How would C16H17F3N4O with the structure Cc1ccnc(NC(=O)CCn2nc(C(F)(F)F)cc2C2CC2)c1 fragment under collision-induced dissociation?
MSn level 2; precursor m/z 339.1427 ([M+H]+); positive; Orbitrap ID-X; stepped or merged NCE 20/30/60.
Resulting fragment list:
163.0864 100, 145.0758 35, 110.0597 30, 109.0757 22, 339.1423 10, 55.0176 8, 121.0757 5, 92.0492 2
